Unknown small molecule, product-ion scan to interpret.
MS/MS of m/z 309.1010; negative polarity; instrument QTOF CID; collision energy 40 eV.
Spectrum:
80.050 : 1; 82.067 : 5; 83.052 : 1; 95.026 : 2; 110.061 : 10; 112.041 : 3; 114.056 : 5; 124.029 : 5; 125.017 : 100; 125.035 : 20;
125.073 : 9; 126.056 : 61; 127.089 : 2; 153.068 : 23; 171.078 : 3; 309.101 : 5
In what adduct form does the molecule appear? [M-H]-
Composition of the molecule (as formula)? C15H19ClN2O3
What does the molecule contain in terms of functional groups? carboxylic acid, amide, tertiary amine, benzene ring, pyrrolidine, aryl chloride
In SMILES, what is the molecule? O=C(CN1CCCC1C(=O)O)NCCc1ccc(Cl)cc1
